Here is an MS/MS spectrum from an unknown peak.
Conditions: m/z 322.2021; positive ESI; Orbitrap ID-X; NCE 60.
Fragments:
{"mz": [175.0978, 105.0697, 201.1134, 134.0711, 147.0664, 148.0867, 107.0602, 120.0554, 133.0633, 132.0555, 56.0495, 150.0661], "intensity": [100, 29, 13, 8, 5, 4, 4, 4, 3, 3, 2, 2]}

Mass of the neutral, [M+H]+ basis: 322.2021 - 1.0073 = 321.1948 Da
Q: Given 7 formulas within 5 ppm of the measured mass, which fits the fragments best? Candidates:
C11H27N7O2S +0.4 ppm, 1%
C15H28FNO5 -1.0 ppm, 1%
C19H23N5 -1.6 ppm, 99%
C18H27NO4 +2.5 ppm, 18%
Checked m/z 175.0978 again - fits C9H11N4+ under C19H23N5, nothing fits under C18H27NO4.
Top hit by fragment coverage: C19H23N5 [-1.6 ppm, RDBE 11]
Consistent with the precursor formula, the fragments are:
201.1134 C11H13N4+, loss of C8H11N
175.0978 C9H11N4+, loss of C10H13N
147.0664 C7H7N4+, loss of C12H17N
134.0711 C7H8N3+, loss of C12H16N2
133.0633 C7H7N3+, loss of C12H17N2
120.0554 C6H6N3+, loss of C13H18N2
105.0697 C8H9+, loss of C11H15N5
Likely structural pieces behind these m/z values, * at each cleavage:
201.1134 *CCN(CC*)c1nccn2nc(C)cc12
147.0664 *N(*)c1nccn2nc(C)cc12
134.0711 *c1nccn2nc(C)cc12
133.0633 *c1nccn2nc(C)cc12
Output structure Cc1cc2c(N3CCN(CCc4ccccc4)CC3)nccn2n1, formula C19H23N5.
